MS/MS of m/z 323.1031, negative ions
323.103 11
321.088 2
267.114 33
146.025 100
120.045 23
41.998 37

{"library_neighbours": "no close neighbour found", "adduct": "[M-H]-", "formula": "C18H16N2O4", "smiles": "O=C1c2ccccc2C(O)N1CCN1C(=O)c2ccccc2C1O", "instrument": "Orbitrap ID-X, MSn scans merged into one pseudo-MS2", "collision_energy": "stepped or merged NCE 20/30/40/60"}
